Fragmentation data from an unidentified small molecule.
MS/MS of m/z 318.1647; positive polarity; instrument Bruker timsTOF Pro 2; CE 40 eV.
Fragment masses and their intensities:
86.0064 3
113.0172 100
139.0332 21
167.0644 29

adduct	[M+H]+
formula	C17H23N3OS
smiles	c1c(CCCO)cccc1NC1CCN(c2nccs2)CC1
